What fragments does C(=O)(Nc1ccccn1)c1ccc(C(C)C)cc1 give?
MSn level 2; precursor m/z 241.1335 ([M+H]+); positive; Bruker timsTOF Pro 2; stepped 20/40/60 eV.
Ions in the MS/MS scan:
147.081 100 C10H11O+
91.055 63 C7H7+
241.134 48 C15H17N2O+
223.124 37 C15H15N2+
119.086 15 C9H11+
104.062 11 C8H8+
78.034 8 C5H4N+
77.039 8 C6H5+
117.070 8 C9H9+
103.055 6 C8H7+
115.055 4 C9H7+
132.057 4 C9H8O+
78.046 4 C6H6+
79.055 4 C6H7+
65.039 3
93.070 2
